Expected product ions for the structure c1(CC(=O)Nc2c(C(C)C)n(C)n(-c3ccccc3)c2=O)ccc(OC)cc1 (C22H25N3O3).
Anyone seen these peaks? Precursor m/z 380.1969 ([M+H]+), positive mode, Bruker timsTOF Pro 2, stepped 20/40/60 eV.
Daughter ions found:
strong (>30%): 121.0655 [C8H9O+] 232.1456 [C13H18N3O+] 362.1875 [C22H24N3O2+] 380.1980 [C22H26N3O3+]
medium (5-30%): 84.0811 111.0924 [C6H11N2+] 139.0874 [C7H11N2O+]
weak (<5%): 77.0390 [C6H5+]
CCS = 191.6
